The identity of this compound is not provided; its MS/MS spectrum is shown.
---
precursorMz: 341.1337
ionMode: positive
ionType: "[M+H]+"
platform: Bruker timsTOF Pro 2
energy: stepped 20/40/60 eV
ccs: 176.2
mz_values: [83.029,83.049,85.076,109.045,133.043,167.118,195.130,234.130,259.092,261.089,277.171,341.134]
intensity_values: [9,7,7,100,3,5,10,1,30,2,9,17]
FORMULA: C16H21FN2O3S
SMILES: O=C(C1CCC1)N1CCN(S(=O)(=O)Cc2cccc(F)c2)CC1
